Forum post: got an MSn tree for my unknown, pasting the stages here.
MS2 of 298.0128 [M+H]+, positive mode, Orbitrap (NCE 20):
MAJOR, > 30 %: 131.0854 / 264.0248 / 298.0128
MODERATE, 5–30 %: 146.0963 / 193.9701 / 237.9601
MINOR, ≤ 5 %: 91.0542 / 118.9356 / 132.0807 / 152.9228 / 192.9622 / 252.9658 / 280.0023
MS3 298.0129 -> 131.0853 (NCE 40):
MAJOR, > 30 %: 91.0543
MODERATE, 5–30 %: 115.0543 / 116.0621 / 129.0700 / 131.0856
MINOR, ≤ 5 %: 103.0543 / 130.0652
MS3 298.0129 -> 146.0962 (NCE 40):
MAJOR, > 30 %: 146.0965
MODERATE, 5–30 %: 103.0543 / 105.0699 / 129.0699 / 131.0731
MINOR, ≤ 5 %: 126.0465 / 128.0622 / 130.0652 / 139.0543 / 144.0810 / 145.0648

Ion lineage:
C13H13ClNOS2+ -(C3H2ClNOS2)-> C10H11+
C13H13ClNOS2+ -(C3HClOS2)-> C10H12N+
- Identify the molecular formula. C13H12ClNOS2
- SMILES: CC1c2ccccc2CCN1c1ssc(=O)c1Cl
